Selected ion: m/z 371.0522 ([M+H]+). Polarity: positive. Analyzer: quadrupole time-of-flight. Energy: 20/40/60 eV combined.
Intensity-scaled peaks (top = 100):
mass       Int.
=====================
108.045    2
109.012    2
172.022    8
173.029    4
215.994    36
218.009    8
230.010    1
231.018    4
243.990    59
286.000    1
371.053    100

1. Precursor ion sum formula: C18H15N2O3S2+
2. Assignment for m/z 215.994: C11H6NS2+
3. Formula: C18H14N2O3S2
4. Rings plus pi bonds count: 13
5. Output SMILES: O=C(O)C1C2CN(C(=O)c3ccc(-c4nc5ccccc5s4)s3)CC21
